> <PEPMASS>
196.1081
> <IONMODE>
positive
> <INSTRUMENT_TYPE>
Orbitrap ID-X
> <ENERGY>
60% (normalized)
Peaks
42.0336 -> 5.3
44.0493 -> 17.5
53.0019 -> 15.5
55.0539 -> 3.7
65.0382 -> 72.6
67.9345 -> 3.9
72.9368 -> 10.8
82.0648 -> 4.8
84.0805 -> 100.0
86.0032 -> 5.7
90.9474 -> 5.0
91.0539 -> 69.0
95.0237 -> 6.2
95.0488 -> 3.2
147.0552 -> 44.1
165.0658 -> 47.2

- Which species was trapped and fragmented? [M+H]+
- What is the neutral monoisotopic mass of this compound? 195.1008
- Interpreted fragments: 165.0658 C8H9N2O2+, 147.0552 C8H7N2O+, 95.0237 C4H3N2O+, 84.0805 C5H10N+, 82.0648 C5H8N+, 65.0382 C5H5+, 44.0493 C2H6N+, 42.0336 C2H4N+
- what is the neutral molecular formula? C9H13N3O2
- How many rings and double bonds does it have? 5
- Present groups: carboxylic acid, tertiary amine, pyrrolidine, pyrazole
- Translate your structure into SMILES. N1(C)CCCC1c1cc(C(=O)O)n[nH]1
